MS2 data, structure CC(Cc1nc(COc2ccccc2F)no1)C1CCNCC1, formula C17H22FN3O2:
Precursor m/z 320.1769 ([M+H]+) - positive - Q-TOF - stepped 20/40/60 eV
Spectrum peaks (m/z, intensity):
77.040:4.3;84.082:5.5;91.055:2.1;95.030:5.6;97.045:5.6;110.097:2.2;112.113:5.2;125.040:5.7;136.113:13.3;154.123:6.7;167.062:3.3;209.153:9.6;320.178:100.0
CCS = 170.2
